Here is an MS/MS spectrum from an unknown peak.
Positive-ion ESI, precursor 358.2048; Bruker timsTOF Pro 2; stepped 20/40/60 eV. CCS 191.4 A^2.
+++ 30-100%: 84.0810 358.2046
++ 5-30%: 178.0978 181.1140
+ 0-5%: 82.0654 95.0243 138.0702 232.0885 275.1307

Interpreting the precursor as [M+H]+ gives M = 358.2048 - 1.0073, i.e. 357.1975 Da.
Filtering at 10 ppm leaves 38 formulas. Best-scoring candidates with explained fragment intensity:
C16H25F2N5O2 -0.3 ppm, 95%
C18H31NO4S +0.4 ppm, 96%
C19H24FN5O +2.9 ppm, 100%
C14H27N7O2S +7.9 ppm, 100%
Both C19H24FN5O and C14H27N7O2S annotate the same product ions, yet the formula is C19H24FN5O (+2.9 ppm, RDBE 10).
Interpretation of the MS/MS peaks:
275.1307 C14H16FN4O+, loss of C5H9N
181.1140 C10H14FN2+, loss of C9H11N3O
178.0978 C9H12N3O+, loss of C10H13FN2
95.0243 C4H3N2O+, loss of C15H22FN3
84.0810 C5H10N+, loss of C14H15FN4O; tetrahydropyridinium (piperidine type)
Annotated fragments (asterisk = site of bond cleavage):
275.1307 *n1ccc(C(=O)N2CCN(c3ccc(F)cc3)CC2)n1
181.1140 *N1CCN(c2ccc(F)cc2)CC1
178.0978 *C(=O)c1ccn(C2CCCNC2)n1
95.0243 *C(=O)c1ccn(*)n1
On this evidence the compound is 1-(4-fluorophenyl)-4-[1-(piperidin-3-yl)-1H-pyrazole-3-carbonyl]piperazine (C19H24FN5O), SMILES O=C(c1ccn(C2CCCNC2)n1)N1CCN(c2ccc(F)cc2)CC1.
